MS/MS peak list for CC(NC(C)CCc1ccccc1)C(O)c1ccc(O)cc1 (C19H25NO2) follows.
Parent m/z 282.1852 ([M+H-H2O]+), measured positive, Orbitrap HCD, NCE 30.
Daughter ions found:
mz,intensity
91.0541,50
105.0698,4
133.0648,16
135.0804,7
150.0915,100
178.1231,3
282.1868,19
